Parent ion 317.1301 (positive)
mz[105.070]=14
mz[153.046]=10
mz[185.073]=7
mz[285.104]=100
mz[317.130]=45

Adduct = [M+H]+
Candidate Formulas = C17H17FN2O3 (+1.6 ppm), C17H20N2O2S (-5.5 ppm), C13H26Cl2O4 (+6.4 ppm); 52 CHNOPSFCl formulas within 10 ppm
Formula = C17H17FN2O3
Precursor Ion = C17H18FN2O3+
Fragments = 285.104 C16H14FN2O2+; 185.073 C8H10FN2O2+; 153.046 C7H6FN2O+; 105.070 C8H9+
Smiles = COC(=O)Nc1cc(NC(=O)Cc2ccc(C)cc2)ccc1F
Instrument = Bruker timsTOF Pro 2
Collision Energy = 20 eV
Ccs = 176.2
